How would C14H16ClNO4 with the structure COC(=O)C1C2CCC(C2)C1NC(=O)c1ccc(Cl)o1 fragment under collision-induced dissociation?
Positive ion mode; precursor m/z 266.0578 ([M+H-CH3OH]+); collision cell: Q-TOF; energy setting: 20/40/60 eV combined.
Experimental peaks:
       m/e  rel. int.      label
   65.0390       0.09      C5H5+
   72.9843       0.04    C3H2Cl+
   77.0390       0.06      C6H5+
   91.0547       0.06      C7H7+
   93.0338       0.49     C6H5O+
   93.0703       0.05      C7H9+
  121.0652       1.00     C8H9O+
  128.9742       0.13  C5H2ClO2+
  266.0585       0.16 C13H13ClNO3+
Collision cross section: 155.9
